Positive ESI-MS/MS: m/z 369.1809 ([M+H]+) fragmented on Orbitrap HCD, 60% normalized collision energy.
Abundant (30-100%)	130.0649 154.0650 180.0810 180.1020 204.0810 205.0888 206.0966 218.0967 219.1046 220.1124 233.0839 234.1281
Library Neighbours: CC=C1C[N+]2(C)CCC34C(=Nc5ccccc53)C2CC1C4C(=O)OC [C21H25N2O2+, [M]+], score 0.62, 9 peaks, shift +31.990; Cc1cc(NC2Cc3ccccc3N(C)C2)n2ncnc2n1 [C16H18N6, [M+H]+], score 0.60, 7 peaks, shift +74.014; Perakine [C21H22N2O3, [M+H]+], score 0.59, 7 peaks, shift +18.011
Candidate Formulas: C21H24N2O4 (0.0 ppm), C13H26ClFN6O3 (-0.7 ppm), C11H22F2N8O4 (+1.1 ppm); 35 CHNOPSFCl formulas within 5 ppm
Formula: C21H24N2O4
Fragments: 220.1124 C16H14N+; 205.0888 C15H11N+; 130.0649 C9H8N+
Class: Alkaloids and derivatives / Vobasan alkaloids
Smiles: CC=C1C[N+](C)([O-])C2Cc3c([nH]c4ccccc34)C(=O)CC1C2C(=O)OC
